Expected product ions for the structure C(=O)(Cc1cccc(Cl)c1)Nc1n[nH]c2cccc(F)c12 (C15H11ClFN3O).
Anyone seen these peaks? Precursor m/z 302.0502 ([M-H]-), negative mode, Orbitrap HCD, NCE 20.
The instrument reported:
Large (>30%) at m/z 150.047 [C7H5FN3-] / 176.026 / 302.050 [C15H10ClFN3O-].
Medium (5-30%) at m/z 150.995 [C8H4ClO-].
